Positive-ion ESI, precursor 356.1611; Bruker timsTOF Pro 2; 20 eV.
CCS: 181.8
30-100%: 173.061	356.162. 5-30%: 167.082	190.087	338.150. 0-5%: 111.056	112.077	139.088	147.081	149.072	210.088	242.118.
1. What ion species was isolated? [M+H]+
2. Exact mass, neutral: 355.1532
3. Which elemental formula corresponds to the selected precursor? C19H22N3O4+
4. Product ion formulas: 338.150 C19H20N3O3+; 210.088 C9H12N3O3+; 190.087 C11H12NO2+; 173.061 C11H9O2+; 167.082 C8H11N2O2+
5. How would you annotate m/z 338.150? C19H20N3O3+
6. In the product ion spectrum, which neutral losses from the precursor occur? H2O (water) to 338.150
7. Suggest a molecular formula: C19H21N3O4
8. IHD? 11
9. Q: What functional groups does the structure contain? amide; benzene ring; furan; pyrazole
10. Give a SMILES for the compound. Cc1c(C(=O)NC2COCC2Oc2cnn(C)c2)oc2c(C)cccc12
